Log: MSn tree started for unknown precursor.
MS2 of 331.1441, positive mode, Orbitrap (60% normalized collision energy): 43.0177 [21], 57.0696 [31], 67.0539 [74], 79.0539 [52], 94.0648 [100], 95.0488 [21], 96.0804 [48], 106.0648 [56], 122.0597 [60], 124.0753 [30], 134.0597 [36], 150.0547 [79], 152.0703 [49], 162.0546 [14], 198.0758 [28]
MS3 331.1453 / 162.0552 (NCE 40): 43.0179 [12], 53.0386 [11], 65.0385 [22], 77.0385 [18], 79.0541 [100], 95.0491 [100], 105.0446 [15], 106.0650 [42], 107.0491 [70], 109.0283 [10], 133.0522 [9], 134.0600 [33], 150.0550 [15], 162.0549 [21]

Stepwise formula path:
C18H20FN2O3+, minus C9H12FNO gives C9H8NO2+
Adduct: [M+H]+
Formula: C18H19FN2O3
Smiles: O=C(c1coc(C2CCOCC2)n1)N1CCCc2ccc(F)cc21
